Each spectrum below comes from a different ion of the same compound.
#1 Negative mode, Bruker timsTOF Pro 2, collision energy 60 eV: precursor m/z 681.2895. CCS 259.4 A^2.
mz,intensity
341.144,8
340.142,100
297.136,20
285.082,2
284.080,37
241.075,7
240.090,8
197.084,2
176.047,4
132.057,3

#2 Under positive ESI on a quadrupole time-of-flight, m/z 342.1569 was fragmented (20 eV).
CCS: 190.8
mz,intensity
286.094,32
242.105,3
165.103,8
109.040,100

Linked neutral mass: 341.1484 from 681.2895 as [2M-H]-; 341.1496 from 342.1569 as [M+H]+
{"formula": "C17H19N5O3", "fragments": "from the [M+H]+ precursor, 286.094 C13H12N5O3+, 165.103 C9H13N2O+, 109.040 C5H5N2O+", "smiles": "c1(C)cc(C(=O)Nc2cccc(-c3noc(=O)[nH]3)c2)nn1C(C)(C)C"}
